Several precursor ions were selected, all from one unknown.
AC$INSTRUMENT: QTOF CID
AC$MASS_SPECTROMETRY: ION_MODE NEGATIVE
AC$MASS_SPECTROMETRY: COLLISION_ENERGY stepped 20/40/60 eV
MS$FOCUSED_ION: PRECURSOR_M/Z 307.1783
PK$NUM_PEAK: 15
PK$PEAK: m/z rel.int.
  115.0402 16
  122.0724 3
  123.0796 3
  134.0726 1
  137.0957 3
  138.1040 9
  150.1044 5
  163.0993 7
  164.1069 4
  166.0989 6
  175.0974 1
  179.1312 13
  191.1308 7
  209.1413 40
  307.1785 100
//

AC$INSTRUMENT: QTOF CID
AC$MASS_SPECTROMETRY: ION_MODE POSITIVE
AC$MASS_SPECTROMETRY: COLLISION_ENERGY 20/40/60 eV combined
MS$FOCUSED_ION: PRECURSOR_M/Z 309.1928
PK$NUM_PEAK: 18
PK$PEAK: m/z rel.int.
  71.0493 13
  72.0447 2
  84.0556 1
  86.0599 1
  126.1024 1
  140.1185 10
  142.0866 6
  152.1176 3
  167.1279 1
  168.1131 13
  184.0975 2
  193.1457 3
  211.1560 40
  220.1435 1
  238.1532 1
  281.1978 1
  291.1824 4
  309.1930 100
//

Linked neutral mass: 308.1856 from 307.1783 as [M-H]-, 308.1855 from 309.1928 as [M+H]+
Q: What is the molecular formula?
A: C15H24N4O3
Q: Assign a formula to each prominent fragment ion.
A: from the [M-H]- precursor, 209.1413 C10H17N4O-, 191.1308 C10H15N4-, 179.1312 C9H15N4-, 138.1040 C7H12N3-, 115.0402 C5H7O3-
Q: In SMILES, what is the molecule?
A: CC(C)(C)c1n[nH]c(C2CN(C(=O)C3CCCO3)CCO2)n1
